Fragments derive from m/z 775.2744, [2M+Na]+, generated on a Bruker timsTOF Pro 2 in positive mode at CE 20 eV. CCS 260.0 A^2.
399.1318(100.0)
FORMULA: C22H20N2O4
